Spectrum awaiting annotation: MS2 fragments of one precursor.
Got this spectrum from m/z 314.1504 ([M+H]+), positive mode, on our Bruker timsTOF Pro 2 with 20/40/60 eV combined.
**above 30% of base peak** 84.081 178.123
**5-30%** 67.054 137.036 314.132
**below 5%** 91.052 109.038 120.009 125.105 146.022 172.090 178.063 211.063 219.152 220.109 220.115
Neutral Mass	313.1426
Fragments	178.123 C11H16NO+; 137.036 C6H5N2O2+; 120.009 C6H2NO2+; 84.081 C5H10N+; 67.054 C5H7+
Formula	C17H19N3O3
Smiles	NC(=O)c1c[nH]c(C(=O)N2CCC(Oc3ccccc3)CC2)c1
